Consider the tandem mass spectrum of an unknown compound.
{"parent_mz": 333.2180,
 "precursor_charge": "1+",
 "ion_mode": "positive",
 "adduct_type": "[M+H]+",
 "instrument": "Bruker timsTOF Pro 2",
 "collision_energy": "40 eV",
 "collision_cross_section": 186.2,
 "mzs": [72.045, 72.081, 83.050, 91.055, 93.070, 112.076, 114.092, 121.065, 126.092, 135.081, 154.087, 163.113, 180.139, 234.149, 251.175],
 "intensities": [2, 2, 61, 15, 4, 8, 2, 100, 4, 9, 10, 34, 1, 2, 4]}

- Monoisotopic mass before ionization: 332.2100
- formula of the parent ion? C19H29N2O3+
- Which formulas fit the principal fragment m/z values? 251.175 C14H23N2O2+, 163.113 C11H15O+, 154.087 C8H12NO2+, 135.081 C9H11O+, 126.092 C7H12NO+, 112.076 C6H10NO+, 91.055 C7H7+, 83.050 C5H7O+
- Fragment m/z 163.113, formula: C11H15O+
- Loss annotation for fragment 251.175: C5H6O
- Write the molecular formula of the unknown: C19H28N2O3
- Count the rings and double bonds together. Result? 7
- Substructures: amide, methoxy, benzene ring
- In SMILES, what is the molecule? c1ccc(C(C)(C)CNC(=O)CCNC(=O)C2CC2C)c(OC)c1
